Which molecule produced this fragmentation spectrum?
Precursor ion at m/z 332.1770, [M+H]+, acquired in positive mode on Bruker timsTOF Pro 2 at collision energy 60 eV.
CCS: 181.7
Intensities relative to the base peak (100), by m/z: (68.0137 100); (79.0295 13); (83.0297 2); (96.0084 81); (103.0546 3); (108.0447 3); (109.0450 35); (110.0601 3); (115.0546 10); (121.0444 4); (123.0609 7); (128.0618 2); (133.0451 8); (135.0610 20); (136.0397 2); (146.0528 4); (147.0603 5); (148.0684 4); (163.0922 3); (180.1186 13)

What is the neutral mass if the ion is [M+H]+? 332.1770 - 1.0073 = 331.1697 Da.
Candidates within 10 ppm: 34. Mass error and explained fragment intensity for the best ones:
C18H22FN3O2 +0.4 ppm, 99%
C15H23F2N3O3 -3.1 ppm, 93%
C16H27FNO3P -4.6 ppm, 87%
C17H27ClFNO2 -5.2 ppm, 76%
C15H26FN3O2S -9.8 ppm, 91%
Top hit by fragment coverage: C18H22FN3O2 [+0.4 ppm, RDBE 9]
Assigned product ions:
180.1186 C11H15FN+, loss of C7H8N2O2
135.0610 C9H8F+, loss of C9H15N3O2
115.0546 C9H7+, loss of C9H16FN3O2
109.0450 C7H6F+, loss of C11H17N3O2; fluorobenzyl
96.0084 C4H2NO2+, loss of C14H21FN2
79.0295 C4H3N2+, loss of C14H20FNO2
68.0137 C3H2NO+, loss of C15H21FN2O
Likely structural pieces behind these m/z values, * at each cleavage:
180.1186 *N1CCC(c2ccccc2F)CC1
109.0450 *C(*)c1ccccc1F
96.0084 *C(=O)c1conc1*
68.0137 *c1conc1*
Identified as CC(C)(N)c1nocc1C(=O)N1CCC(c2ccccc2F)CC1 (molecular formula C18H22FN3O2).
